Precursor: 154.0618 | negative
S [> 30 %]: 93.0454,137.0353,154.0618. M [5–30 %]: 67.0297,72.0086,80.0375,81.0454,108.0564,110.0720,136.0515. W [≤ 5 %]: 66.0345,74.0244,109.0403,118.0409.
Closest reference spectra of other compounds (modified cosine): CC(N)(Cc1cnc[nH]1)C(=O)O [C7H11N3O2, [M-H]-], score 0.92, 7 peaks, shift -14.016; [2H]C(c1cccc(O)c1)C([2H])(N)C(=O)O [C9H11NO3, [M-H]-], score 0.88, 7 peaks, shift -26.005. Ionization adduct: [M-H]-. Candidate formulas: C6H9N3O2 (-2.6 ppm). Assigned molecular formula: C6H9N3O2. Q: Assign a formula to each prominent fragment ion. 137.0353 C6H5N2O2-; 110.0720 C5H8N3-; 108.0564 C5H6N3-; 93.0454 C5H5N2-; 81.0454 C4H5N2-; 80.0375 C4H4N2-; 72.0086 C2H2NO2-; 67.0297 C3H3N2-. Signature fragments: 74.0244 = glycinate. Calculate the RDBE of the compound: 4. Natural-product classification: Amino acids and Peptides / Small peptides / Aminoacids. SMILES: NC(Cc1cnc[nH]1)C(=O)O. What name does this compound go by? L-histidine. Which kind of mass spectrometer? Orbitrap ID-X. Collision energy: NCE 30.
